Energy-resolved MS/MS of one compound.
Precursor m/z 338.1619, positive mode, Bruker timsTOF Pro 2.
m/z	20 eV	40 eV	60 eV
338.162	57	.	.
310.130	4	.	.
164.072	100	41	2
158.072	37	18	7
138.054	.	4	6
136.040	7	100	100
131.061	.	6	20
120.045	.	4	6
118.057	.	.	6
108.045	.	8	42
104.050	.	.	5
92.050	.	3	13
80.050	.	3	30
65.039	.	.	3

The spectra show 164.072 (C9H10NO2+) as the strongest signal at low energy, with 136.040 (C7H6NO2+) taking its place at high energy.
By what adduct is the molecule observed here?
[M+H]+
Predicted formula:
C18H19N5O2
Annotated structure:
CCOc1nc(C)ccc1C(=O)NCc1cccnc1-n1cccn1
